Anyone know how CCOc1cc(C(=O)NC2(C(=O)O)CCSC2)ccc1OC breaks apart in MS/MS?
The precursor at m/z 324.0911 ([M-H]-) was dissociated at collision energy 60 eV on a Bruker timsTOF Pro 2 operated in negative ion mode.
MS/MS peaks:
large (30-100%): 121.0291 [C7H5O2-] 189.0432 [C10H7NO3-]
medium (5-30%): 93.0345 [C6H5O-] 107.0139 108.0213 122.0365 [C7H6O2-] 150.0322 [C8H6O3-] 175.0276 [C9H5NO3-]
